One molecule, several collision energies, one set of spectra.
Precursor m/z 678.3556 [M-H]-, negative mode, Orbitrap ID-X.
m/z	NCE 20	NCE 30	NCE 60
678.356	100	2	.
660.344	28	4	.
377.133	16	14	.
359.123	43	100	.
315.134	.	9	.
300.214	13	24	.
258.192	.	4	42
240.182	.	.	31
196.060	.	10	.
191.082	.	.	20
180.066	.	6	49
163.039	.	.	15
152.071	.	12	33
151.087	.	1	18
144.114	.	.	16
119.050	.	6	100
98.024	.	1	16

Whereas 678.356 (C30H48N9O9-) is the most intense fragment under gentle conditions, 119.050 (C8H7O-) prevails under harsh ones.
1. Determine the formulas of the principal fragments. 300.214 C12H26N7O2-, 258.192 C11H24N5O2-, 240.182 C11H22N5O-, 191.082 C10H11N2O2-, 180.066 C9H10NO3-, 163.039 C9H7O3-, 151.087 C8H11N2O-, 144.114 C6H14N3O-
2. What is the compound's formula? C30H49N9O9
3. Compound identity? Thymopentin
4. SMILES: CC(C)C(NC(=O)C(CC(=O)O)NC(=O)C(CCCCN)NC(=O)C(N)CCCN=C(N)N)C(=O)NC(Cc1ccc(O)cc1)C(=O)O
